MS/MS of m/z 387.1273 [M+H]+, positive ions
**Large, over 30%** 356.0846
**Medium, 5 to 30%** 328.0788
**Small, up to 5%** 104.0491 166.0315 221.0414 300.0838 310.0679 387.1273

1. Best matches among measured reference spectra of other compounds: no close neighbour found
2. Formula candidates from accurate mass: C22H18N4OS (-0.3 ppm), C12H16F2N10OS (+0.8 ppm), C11H20F6N4O2S (-2.8 ppm), C11H20F2N6O5S (+4.2 ppm); 74 CHNOPSFCl formulas within 5 ppm
3. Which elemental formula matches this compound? C22H18N4OS
4. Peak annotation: 356.0846 C21H14N3OS+
5. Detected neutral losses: CH5N (methylamine) to 356.0846
6. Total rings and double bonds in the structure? 16
7. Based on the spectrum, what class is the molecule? Aryl thioethers
8. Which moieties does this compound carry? amide; benzene ring; pyridine; pyrazole
9. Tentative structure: C(=Cc1n[nH]c2cc(Sc3ccccc3C(=O)NC)ccc12)c1ccccn1
10. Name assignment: Axitinib
11. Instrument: Orbitrap ID-X
12. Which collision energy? NCE 30
